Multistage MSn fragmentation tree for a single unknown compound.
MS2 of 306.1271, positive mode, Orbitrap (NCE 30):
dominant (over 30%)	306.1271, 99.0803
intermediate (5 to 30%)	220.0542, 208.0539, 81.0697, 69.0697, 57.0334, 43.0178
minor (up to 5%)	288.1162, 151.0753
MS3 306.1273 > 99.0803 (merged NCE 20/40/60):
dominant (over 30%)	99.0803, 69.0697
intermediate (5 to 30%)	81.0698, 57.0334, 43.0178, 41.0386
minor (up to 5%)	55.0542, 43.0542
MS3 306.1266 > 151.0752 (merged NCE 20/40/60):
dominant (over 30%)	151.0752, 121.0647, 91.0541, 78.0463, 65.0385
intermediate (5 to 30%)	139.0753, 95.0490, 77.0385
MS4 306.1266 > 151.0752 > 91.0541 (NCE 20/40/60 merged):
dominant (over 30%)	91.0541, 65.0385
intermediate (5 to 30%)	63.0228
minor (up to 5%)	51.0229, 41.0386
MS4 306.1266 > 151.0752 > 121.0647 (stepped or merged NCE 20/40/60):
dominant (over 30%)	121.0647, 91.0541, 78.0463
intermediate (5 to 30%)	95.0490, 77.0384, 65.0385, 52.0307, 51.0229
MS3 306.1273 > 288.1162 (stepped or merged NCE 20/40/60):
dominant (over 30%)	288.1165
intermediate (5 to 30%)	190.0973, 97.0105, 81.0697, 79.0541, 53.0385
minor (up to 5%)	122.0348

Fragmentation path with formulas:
C15H20N3O2S+ -(C9H9N3OS)-> C6H11O+
C15H20N3O2S+ -(H2O)-> C15H18N3OS+
1. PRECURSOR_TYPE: [M+H]+
2. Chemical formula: C15H19N3O2S
3. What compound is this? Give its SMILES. O=C(Cc1cccs1)Nc1cnn(CC2CCOCC2)c1
